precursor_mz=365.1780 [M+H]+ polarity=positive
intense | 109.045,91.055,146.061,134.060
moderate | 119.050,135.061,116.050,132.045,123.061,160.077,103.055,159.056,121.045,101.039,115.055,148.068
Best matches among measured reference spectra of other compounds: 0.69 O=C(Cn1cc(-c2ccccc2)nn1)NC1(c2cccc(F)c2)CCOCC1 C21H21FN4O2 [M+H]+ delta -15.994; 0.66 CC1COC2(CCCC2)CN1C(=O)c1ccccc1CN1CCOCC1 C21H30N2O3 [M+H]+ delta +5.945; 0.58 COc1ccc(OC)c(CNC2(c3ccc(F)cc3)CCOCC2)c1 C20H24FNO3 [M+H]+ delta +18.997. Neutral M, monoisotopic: 364.1699. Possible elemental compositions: C21H21FN4O (+2.2 ppm), C11H27F3N6S2 (+4.5 ppm), C12H24F4N4O4 (-7.3 ppm), C13H28F3N2O4P (-8.7 ppm); 65 CHNOPSFCl formulas within 10 ppm. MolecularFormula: C21H21FN4O. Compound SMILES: CC1CC(c2ccc(F)cc2)CN1C(=O)c1ccccc1Cn1cncn1. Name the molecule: 1-({2-[4-(4-fluorophenyl)-2-methylpyrrolidine-1-carbonyl]phenyl}methyl)-1H-1,2,4-triazole. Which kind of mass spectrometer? Bruker timsTOF Pro 2. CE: 60 eV. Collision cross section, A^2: 196.1.
